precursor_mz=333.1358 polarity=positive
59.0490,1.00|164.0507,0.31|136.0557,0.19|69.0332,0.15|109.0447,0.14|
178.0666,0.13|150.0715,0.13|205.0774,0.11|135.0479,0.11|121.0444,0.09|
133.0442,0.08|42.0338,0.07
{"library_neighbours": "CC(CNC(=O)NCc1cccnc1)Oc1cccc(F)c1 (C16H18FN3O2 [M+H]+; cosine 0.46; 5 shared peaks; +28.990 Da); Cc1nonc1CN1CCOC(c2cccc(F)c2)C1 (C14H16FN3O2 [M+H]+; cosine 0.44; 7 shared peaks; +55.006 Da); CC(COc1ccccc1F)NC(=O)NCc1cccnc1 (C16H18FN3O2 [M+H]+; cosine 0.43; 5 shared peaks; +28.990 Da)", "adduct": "[M+H]+", "neutral_mass": "332.1285", "candidate_formulas": "C16H17FN4O3 (+0.2 ppm), C16H25FO2S2 (+1.6 ppm), C18H21ClN2O2 (-1.9 ppm), C10H18FN8O2P (+3.3 ppm), C11H26ClFN4S2 (+4.2 ppm); 33 CHNOPSFCl formulas within 5 ppm", "formula": "C16H17FN4O3", "fragments": "205.0774 C11H10FN2O+, 109.0447 C7H6F+, 59.0490 C3H7O+", "smiles": "c1cc(-c2cc(F)ccc2OCc2nc(C(C)OC)no2)n(C)n1", "instrument": "Orbitrap ID-X", "collision_energy": "NCE 60%"}
